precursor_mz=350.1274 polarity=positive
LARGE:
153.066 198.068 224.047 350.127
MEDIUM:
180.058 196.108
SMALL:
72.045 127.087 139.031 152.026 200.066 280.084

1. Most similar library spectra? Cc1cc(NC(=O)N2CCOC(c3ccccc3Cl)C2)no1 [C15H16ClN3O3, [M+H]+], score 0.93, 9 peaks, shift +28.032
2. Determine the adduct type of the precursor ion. [M+H]+
3. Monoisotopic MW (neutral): 349.1193
4. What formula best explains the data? C17H20ClN3O3
5. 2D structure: CC(C)c1cc(NC(=O)N2CCOC(c3cccc(Cl)c3)C2)no1
6. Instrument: Bruker timsTOF Pro 2
7. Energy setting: 20 eV
8. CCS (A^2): 186.0
